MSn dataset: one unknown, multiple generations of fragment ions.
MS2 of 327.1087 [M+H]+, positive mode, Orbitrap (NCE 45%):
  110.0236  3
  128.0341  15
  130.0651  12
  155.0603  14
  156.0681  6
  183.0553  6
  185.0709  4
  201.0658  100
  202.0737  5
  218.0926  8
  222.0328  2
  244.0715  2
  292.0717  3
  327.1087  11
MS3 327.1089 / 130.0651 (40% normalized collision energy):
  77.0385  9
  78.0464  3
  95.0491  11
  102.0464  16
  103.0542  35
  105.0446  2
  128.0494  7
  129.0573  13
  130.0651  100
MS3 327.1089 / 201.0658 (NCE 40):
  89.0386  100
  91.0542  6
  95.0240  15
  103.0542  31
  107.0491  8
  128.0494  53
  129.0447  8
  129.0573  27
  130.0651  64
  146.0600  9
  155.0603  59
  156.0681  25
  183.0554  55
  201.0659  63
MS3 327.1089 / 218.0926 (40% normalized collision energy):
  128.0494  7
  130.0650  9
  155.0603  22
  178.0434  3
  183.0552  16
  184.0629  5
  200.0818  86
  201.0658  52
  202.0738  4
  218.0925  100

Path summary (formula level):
C16H15N4O4+, minus C5H6N2O2 gives C11H9N2O2+
C16H15N4O4+, minus C5H3NO2 gives C11H12N3O2+
1. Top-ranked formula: C16H14N4O4
2. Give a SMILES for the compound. Cc1ocnc1C(=O)NCc1cccc(-n2ccc(C(=O)O)n2)c1
